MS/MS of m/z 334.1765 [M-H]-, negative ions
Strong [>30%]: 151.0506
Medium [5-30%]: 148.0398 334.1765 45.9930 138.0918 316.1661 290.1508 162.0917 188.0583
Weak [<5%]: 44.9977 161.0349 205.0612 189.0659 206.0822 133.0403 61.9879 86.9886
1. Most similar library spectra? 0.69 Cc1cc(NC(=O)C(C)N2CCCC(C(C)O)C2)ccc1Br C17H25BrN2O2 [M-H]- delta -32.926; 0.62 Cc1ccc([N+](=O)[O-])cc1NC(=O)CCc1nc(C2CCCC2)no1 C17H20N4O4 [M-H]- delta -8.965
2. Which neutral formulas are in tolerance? C11H26N7O3P (+0.9 ppm), C17H25N3O4 (-2.2 ppm), C10H25N9O2S (-4.2 ppm); 12 CHNOPSFCl formulas within 5 ppm
3. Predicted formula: C17H25N3O4
4. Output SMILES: Cc1c(NC(=O)C(C)N2CCCC(C(C)O)C2)cccc1[N+](=O)[O-]
5. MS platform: Orbitrap ID-X
6. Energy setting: NCE 45%
